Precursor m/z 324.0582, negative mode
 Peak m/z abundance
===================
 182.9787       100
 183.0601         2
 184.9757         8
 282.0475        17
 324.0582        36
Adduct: [M-H]-
Candidate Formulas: C14H16ClN3O2S (+0.9 ppm), C13H16N3O3PS (+1.5 ppm), C10H14F3N5S2 (+3.7 ppm), C10H14F2N3O5P (+4.8 ppm), C16H17Cl2NO2 (+5.7 ppm); 80 CHNOPSFCl formulas within 10 ppm
Formula: C14H16ClN3O2S
Fragments: 282.0475 C12H13ClN3OS-, 182.9787 C7H4ClN2S-
Rdbe: 8
Groups: amide, benzene ring, thiazole, aryl chloride
Smiles: CC(=O)NC(C(=O)Nc1nc2ccc(Cl)cc2s1)C(C)C
Name: N-(6-chloro-1,3-benzothiazol-2-yl)-2-acetamido-3-methylbutanamide
Instrument: Bruker timsTOF Pro 2
Collision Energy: 20 eV
Ccs: 177.5
